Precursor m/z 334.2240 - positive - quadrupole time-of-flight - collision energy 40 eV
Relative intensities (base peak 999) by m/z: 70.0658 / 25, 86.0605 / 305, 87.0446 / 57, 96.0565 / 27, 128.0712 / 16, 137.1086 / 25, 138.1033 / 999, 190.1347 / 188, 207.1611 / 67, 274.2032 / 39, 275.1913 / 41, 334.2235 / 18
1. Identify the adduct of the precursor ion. [M+H]+
2. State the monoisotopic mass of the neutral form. 333.2165
3. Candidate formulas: C17H27N5O2 (+0.7 ppm), C12H28ClN9 (+3.3 ppm), C12H27F4N5O (+4.7 ppm); 11 CHNOPSFCl formulas within 10 ppm
4. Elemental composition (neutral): C17H27N5O2
5. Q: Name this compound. N-[4-oxo-4-(2-{5H,6H,7H,8H,9H-[1,2,4]triazolo[4,3-a]azepin-3-yl}pyrrolidin-1-yl)butyl]acetamide
6. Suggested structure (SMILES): n12c(nnc1C1CCCN1C(=O)CCCNC(C)=O)CCCCC2
